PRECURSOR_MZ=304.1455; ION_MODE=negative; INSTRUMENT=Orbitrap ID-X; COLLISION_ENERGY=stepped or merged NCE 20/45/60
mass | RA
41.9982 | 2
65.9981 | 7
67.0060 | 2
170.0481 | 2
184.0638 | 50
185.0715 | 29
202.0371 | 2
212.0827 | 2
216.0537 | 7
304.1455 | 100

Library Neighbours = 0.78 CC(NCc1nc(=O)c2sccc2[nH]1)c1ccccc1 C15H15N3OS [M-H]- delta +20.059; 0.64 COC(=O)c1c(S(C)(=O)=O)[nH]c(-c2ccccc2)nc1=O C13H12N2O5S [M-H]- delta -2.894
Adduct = [M-H]-
Candidate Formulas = C19H19N3O (-0.1 ppm), C11H21ClFN7 (-1.1 ppm), C11H23N5O3S (+2.0 ppm), C14H19F4N3 (+4.1 ppm), C12H16FN9 (+4.9 ppm); 11 CHNOPSFCl formulas within 5 ppm
Formula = C19H19N3O
Smiles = c1c(CN(C)Cc2ccccc2)[nH]c(-c2ccccc2)nc1=O
